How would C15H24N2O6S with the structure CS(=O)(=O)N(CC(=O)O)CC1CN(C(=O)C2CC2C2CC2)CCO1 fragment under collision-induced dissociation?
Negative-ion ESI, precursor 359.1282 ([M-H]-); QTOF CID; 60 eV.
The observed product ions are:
- +, ≤ 5 %: 93.997 [CH4NO2S-]; 124.078 [C7H10NO-]; 138.092 [C8H12NO-]; 168.102 [C9H14NO2-]
- ++, 5–30 %: 108.012 [C2H6NO2S-]
- +++, > 30 %: 63.963 [O2S-]; 78.986 [CH3O2S-]; 125.061 [C7H9O2-]; 166.087 [C9H12NO2-]
